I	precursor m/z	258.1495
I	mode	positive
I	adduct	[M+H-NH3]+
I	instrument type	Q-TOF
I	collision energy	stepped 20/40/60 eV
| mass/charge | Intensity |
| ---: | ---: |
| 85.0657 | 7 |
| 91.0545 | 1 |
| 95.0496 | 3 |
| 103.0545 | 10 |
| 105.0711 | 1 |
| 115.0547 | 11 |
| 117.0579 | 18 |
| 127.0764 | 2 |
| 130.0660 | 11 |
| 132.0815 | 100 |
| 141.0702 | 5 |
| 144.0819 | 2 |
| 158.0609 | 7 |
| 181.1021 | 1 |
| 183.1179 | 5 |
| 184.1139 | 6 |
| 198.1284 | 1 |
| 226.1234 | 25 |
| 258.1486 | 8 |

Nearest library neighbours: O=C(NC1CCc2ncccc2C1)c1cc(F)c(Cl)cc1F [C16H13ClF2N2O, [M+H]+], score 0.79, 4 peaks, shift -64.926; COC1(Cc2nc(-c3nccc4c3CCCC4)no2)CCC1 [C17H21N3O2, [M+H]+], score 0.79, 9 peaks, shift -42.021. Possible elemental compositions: C16H22N2O2 (+2.4 ppm), C14H27O3P (-3.7 ppm), C11H22F4N2O (+7.1 ppm), C9H19FN8O (+8.0 ppm); 9 CHNOPSFCl formulas within 10 ppm. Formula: C16H22N2O2. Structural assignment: COC1(CC(=O)NC2Cc3ccccc3C2N)CCC1. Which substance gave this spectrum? N-[(1R,2R)-1-amino-2,3-dihydro-1H-inden-2-yl]-2-(1-methoxycyclobutyl)acetamide.
